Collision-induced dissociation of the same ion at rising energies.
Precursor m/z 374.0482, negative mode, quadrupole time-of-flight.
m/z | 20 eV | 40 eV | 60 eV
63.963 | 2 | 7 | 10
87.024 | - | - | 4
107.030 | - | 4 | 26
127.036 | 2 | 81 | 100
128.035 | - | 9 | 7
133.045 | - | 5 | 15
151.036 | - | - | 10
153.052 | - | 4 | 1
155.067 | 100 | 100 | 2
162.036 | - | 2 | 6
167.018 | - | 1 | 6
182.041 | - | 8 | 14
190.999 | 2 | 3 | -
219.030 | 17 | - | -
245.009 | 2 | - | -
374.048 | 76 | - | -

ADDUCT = [M-H]-
FORMULA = C16H13F4NO3S
SMILES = CC(C(=O)Nc1cc(F)ccc1F)S(=O)(=O)Cc1ccc(F)c(F)c1
